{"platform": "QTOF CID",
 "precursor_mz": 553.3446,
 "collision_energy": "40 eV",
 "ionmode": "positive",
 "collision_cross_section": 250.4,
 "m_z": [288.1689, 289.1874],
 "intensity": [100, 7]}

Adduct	[2M+Na]+
Formula	C14H23N3O2
Fragments	288.1689 C14H23N3NaO2+
